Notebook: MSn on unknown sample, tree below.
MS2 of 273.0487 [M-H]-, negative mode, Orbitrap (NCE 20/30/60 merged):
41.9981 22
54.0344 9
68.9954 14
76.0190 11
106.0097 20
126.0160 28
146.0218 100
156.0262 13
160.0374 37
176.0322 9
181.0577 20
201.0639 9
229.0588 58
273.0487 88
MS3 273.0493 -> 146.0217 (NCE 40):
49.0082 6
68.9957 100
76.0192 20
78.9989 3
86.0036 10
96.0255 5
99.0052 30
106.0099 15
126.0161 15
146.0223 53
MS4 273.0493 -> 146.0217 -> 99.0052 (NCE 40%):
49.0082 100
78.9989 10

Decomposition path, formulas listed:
C11H8F3N2O3- -(C5H5NO3)-> C6H3F3N- -(CH2FN)-> C5HF2-
{"formula": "C11H9F3N2O3", "smiles": "O=C(NC1(C(=O)O)CC1)c1ccc(C(F)(F)F)cn1"}
